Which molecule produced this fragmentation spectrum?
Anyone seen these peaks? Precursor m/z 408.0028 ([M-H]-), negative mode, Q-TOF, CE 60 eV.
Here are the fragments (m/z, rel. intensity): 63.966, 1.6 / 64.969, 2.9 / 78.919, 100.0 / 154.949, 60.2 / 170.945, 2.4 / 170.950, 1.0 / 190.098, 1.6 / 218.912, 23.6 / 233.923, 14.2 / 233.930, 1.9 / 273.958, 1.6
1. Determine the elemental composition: C16H16BrN3O3S
2. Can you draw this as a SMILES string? O=C(c1ccccn1)N1CCC(NS(=O)(=O)c2ccc(Br)cc2)C1
